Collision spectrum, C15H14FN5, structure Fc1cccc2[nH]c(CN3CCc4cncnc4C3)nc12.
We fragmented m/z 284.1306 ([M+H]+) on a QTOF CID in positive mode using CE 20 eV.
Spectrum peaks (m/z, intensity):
148.0874 100% <C8H10N3+> | 151.0669 34% <C8H8FN2+> | 134.0717 21% <C7H8N3+> | 284.1310 19% <C15H15FN5+> | 135.0793 18% <C7H9N3+> | 136.0868 8% <C7H10N3+> | 149.0513 7% <C8H6FN2+>
